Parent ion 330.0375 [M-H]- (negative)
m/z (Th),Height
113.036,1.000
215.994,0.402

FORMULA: C15H13N3O2S2
SMILES: CNC(=O)CNC(=O)c1ccc(-c2nc3ccccc3s2)s1
INSTRUMENT: Bruker timsTOF Pro 2
COLLISION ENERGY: 20 eV
CCS: 194.0
